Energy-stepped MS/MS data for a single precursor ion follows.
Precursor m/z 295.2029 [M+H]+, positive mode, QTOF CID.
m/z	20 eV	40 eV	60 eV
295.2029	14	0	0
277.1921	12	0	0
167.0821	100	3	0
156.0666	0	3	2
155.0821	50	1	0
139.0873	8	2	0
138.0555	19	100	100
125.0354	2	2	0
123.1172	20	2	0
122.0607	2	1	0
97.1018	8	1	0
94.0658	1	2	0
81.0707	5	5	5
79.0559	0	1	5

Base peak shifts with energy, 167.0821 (C8H11N2O2+) first, then 138.0555 (C7H8NO2+) at the top of the ramp.
{"fragments": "277.1921 C16H25N2O2+; 167.0821 C8H11N2O2+; 155.0821 C7H11N2O2+; 138.0555 C7H8NO2+; 123.1172 C9H15+", "formula": "C16H26N2O3", "smiles": "CC(C)c1cc(C(=O)NCC2CCOC2C(C)(C)C)no1", "name": "N-{[(2S,3R)-2-tert-butyloxolan-3-yl]methyl}-5-(propan-2-yl)-1,2-oxazole-3-carboxamide"}
